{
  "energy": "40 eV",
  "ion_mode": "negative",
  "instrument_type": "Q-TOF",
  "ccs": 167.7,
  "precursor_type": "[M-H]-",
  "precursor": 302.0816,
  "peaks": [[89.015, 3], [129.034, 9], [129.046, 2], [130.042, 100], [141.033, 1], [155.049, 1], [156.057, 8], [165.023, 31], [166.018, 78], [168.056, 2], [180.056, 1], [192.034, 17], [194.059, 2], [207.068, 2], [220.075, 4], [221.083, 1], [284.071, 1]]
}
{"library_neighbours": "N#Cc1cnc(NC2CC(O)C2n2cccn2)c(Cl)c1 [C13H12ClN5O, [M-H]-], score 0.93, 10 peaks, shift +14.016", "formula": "C14H14ClN5O", "precursor_ion": "C14H13ClN5O-", "fragments": "166.018 C7H5ClN3-, 165.023 C8H6ClN2-, 130.042 C7H4N3-", "groups": "alcohol, nitrile, pyridine, pyrazole, aryl chloride", "smiles": "Cc1nc(NC2CC(O)C2n2cccn2)c(Cl)cc1C#N"}
